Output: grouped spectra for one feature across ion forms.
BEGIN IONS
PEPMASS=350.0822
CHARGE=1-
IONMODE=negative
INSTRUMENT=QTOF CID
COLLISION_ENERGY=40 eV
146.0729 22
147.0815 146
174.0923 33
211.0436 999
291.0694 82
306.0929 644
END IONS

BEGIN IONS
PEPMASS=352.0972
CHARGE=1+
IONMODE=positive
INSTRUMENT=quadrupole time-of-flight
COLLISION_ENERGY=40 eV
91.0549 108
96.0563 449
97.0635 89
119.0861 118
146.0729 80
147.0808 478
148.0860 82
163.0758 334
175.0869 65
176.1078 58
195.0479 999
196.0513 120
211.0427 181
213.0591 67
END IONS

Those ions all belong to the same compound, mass 351.0895 from 350.0822 as [M-H]-, 351.0899 from 352.0972 as [M+H]+.
Chemical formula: C15H17N3O5S. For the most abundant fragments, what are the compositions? from the [M+H]+ precursor, 211.0427 C10H11O3S+, 195.0479 C10H11O2S+, 147.0808 C10H11O+, 119.0861 C9H11+, 96.0563 C4H6N3+. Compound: 4-(2,2-dimethyl-2,3-dihydro-1-benzofuran-5-sulfonamido)-1-methyl-1H-pyrazole-5-carboxylic acid. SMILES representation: O=S(=O)(Nc1cnn(C)c1C(=O)O)c1ccc2c(c1)CC(C)(C)O2.
